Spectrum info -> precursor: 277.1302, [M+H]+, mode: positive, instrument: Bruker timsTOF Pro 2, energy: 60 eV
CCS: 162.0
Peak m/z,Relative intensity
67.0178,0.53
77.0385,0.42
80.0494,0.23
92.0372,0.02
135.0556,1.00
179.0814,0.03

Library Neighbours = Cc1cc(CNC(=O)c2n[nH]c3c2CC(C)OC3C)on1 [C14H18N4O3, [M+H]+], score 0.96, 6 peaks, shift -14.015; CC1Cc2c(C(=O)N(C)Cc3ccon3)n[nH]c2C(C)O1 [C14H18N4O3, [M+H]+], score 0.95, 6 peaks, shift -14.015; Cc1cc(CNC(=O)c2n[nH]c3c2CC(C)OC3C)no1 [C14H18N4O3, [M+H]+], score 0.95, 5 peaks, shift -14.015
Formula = C13H16N4O3
Precursor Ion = C13H17N4O3+
Groups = amide, pyrazole
Smiles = CC1Cc2c(C(=O)NCc3ccon3)n[nH]c2C(C)O1
